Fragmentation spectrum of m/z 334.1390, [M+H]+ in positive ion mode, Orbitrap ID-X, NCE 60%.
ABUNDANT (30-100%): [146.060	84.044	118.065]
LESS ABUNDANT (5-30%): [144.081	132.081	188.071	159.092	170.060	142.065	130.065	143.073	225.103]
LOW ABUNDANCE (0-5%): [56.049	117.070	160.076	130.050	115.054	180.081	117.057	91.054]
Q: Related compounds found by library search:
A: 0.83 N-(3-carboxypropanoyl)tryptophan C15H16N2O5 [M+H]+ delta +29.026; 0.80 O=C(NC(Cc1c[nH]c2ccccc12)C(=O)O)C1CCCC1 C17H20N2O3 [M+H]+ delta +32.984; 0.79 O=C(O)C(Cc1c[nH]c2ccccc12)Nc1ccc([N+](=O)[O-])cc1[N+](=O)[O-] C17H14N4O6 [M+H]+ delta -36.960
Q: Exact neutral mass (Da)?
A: 333.1325
Q: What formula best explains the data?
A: C16H19N3O5
Q: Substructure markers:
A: 159.092 = tryptophan immonium, 130.065 = indolylmethyl (quinolinium)
Q: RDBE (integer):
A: 9
Q: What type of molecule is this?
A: Amino acids, peptides, and analogues
Q: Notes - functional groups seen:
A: carboxylic acid, amide, primary amine, benzene ring, indole
Q: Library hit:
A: Bestim
Q: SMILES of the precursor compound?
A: c1cccc2[nH]cc(CC(NC(=O)CCC(N)C(=O)O)C(=O)O)c12
